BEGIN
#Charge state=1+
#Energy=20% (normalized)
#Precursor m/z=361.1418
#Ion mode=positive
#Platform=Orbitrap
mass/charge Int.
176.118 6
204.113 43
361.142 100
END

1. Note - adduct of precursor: [M+H]+
2. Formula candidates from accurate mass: C12H22F2N2O8 (+0.3 ppm), C17H29O2PS2 (-0.4 ppm), C24H21FS (-0.8 ppm), C18H21ClN4O2 (-2.2 ppm), C23H20O4 (-4.5 ppm); 49 CHNOPSFCl formulas within 5 ppm
3. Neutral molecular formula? C18H21ClN4O2
4. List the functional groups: amide; methoxy; benzene ring; piperidine; aryl chloride
5. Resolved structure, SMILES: COc1ccc(Cl)cc1NC(=O)C1CCN(c2ccc(C)nn2)CC1
